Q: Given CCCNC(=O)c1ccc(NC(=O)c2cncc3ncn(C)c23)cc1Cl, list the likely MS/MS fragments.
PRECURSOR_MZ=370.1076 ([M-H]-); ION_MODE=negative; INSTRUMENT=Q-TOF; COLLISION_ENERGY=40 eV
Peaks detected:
**>30%** 132.0565; 151.9904; 370.1089
**5-30%** 78.0350; 103.0300; 105.0464; 130.0407; 131.0486; 211.0641; 237.0434; 249.0781
**<5%** 116.0135
CCS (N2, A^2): 194.5
